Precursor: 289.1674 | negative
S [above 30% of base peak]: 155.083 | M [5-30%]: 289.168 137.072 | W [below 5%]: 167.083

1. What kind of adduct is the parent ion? [M-H]-
2. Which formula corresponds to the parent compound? C15H22N4O2
3. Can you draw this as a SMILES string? CC1CC(=O)NC(C(=O)NCc2[nH]nc3c2CCCC3)C1
4. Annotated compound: (2S,4S)-4-methyl-6-oxo-N-[(4,5,6,7-tetrahydro-2H-indazol-3-yl)methyl]piperidine-2-carboxamide
5. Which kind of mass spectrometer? Bruker timsTOF Pro 2
6. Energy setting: 20 eV
7. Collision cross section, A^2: 177.1
